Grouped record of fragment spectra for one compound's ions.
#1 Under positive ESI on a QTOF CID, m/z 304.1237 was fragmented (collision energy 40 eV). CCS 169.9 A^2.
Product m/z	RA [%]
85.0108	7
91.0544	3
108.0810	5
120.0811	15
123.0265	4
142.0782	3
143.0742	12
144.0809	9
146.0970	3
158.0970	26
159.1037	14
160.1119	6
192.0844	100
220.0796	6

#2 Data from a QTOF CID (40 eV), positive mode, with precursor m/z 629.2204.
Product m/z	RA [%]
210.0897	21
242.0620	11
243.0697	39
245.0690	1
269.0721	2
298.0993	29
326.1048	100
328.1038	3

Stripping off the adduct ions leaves 303.1164 from 304.1237 as [M+H]+; 303.1156 from 629.2204 as [2M+Na]+.
formula: C14H17N5OS
fragments: from the [M+H]+ precursor, 192.0844 C11H14NS+, 159.1037 C11H13N+, 158.0970 C11H12N+, 143.0742 C10H9N+, 120.0811 C8H10N+
smiles: Cc1ccc(N2CCCC(Sc3nnnn3C)C2=O)cc1
